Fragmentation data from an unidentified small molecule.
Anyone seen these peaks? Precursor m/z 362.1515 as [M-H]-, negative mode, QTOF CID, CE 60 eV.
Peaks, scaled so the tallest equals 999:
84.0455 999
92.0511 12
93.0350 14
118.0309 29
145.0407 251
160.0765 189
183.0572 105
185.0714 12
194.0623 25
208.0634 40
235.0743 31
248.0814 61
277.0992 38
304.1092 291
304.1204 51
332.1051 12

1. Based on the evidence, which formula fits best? C21H21N3O3
2. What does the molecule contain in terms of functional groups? amide; lactam; benzene ring
3. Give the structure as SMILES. c1(N2CCCC2=O)cccc(C(=O)Nc2ccccc2C(=O)NC2CC2)c1
